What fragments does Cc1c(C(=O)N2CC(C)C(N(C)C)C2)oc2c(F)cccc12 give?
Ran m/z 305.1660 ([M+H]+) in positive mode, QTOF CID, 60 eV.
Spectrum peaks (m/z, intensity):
strong (>30%): 101.0392 121.0456 177.0354
medium (5-30%): 75.0232 129.0454 133.0453 149.0407
weak (<5%): 71.0604 74.0152 82.0655 86.0842 95.0297
Ion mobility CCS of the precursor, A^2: 176.5
